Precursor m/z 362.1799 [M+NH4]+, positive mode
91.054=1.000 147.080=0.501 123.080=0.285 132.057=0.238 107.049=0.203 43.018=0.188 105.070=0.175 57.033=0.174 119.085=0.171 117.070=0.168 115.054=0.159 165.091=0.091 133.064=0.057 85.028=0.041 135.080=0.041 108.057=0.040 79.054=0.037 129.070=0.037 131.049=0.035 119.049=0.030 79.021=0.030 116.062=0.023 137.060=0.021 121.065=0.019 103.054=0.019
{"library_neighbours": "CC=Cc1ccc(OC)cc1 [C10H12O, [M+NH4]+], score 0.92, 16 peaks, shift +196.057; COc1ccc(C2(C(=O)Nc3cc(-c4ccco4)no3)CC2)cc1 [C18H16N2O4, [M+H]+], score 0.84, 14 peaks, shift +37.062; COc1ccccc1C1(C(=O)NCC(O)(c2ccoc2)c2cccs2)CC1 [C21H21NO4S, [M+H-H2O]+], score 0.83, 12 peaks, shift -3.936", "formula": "C16H24O8", "fragments": "147.080 C10H11O+, 123.080 C8H11O+, 91.054 C7H7+", "class": "Carbohydrates and carbohydrate conjugates", "smiles": "COc1ccc(C(OC2OC(CO)C(O)C(O)C2O)C(C)O)cc1", "instrument": "Orbitrap ID-X", "collision_energy": "60% (normalized)"}
